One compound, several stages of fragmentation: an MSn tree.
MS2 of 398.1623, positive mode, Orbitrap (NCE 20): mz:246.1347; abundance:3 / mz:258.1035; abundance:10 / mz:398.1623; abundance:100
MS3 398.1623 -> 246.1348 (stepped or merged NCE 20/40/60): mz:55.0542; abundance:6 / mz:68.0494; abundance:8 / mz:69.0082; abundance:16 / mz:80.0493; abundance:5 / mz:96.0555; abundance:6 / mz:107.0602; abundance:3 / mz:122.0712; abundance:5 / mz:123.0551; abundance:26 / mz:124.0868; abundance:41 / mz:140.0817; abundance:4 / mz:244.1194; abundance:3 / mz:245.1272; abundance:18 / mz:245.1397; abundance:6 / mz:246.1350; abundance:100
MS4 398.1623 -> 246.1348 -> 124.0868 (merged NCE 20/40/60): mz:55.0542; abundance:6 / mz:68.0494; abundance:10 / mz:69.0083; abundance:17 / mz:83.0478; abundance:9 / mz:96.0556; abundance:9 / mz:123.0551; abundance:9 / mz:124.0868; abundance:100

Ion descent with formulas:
C20H21FN5O3+ -(C8H5FO2)-> C12H16N5O+ -(C6H6N2O)-> C6H10N3+
How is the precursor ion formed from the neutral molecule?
[M+H]+
What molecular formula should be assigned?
C20H20FN5O3
Proposed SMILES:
Cc1[nH]c(-n2nc(C3CC3)cc2NC(=O)COc2ccccc2F)nc(=O)c1C
